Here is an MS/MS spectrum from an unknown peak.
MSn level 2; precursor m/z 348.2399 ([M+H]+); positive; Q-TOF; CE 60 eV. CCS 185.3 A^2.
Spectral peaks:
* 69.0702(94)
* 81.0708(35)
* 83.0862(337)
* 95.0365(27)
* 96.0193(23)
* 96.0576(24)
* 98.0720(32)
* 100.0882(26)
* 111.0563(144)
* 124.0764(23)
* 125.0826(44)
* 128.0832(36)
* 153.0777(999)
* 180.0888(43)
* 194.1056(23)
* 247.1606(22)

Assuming [M+H]+, subtracting the adduct gives 348.2399 - 1.0073 = 347.2326 Da for the neutral.
Within 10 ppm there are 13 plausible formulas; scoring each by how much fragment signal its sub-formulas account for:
C18H29N5O2 +1.4 ppm, 99%
C15H30FN5O3 -1.9 ppm, 98%
C16H34N3O3P -3.3 ppm, 98%
C17H34ClN3O2 -3.8 ppm, 89%
Chosen: C18H29N5O2. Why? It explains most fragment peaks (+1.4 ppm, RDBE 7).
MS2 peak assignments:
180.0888 C7H10N5O+, loss of C11H20O
153.0777 C6H9N4O+, loss of C12H21NO
125.0826 C5H9N4+, loss of C13H21NO2
83.0862 C6H11+, loss of C12H19N5O2
81.0708 C6H9+, loss of C12H21N5O2
69.0702 C5H9+, loss of C13H21N5O2
Final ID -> CCC(CC1CCCC1)C(=O)N(C)Cc1nnc2n1CCN(C)C2=O | C18H29N5O2
